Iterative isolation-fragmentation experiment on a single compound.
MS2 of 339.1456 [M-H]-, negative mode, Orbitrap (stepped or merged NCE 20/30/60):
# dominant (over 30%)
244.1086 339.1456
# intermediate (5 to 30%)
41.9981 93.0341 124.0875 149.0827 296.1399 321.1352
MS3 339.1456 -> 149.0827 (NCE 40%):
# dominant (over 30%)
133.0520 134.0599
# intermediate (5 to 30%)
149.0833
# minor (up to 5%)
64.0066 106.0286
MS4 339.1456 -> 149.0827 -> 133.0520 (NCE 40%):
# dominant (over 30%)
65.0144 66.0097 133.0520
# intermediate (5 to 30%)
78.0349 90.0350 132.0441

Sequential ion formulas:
C18H19N4O3- -(C11H10O3)-> C7H9N4- -(CH4)-> C6H5N4-
Which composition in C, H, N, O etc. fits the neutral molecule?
C18H20N4O3
Annotation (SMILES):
O=C(Nc1c(C(N)=O)n[nH]c1C(C)C)c1ccc(OCCC#C)cc1
